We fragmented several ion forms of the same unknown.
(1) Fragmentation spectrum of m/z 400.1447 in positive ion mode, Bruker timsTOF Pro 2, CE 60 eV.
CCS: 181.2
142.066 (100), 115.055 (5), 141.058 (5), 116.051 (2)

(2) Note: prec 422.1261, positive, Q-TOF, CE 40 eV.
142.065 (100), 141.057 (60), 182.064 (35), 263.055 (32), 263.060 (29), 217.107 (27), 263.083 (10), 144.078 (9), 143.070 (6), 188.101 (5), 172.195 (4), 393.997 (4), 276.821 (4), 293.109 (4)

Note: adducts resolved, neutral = 399.1374 from 400.1447 as [M+H]+, 399.1369 from 422.1261 as [M+Na]+.
From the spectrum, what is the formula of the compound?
C19H21N5O3S
Fragmentation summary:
from the [M+Na]+ precursor, 142.065 C10H8N+
Molecular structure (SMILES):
n1ccc(N2CCCC(NS(=O)(=O)Cc3cccc4cccnc34)C2=O)n1C
